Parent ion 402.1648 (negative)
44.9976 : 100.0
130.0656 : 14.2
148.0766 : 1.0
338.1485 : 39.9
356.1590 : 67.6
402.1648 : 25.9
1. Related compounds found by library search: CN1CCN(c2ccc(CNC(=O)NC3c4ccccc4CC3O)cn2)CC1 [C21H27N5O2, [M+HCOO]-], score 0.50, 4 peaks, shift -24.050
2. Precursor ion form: [M+HCOO]-
3. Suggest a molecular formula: C17H22F3N3O2
4. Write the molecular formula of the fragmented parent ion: C18H23F3N3O4-
5. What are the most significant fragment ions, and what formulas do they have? 356.1590 C17H21F3N3O2-, 338.1485 C17H19F3N3O-, 130.0656 C9H8N-
6. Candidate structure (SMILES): O=C(NCC1CCN(CC(F)(F)F)C1)NC1c2ccccc2CC1O
7. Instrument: Orbitrap ID-X
8. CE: NCE 15%
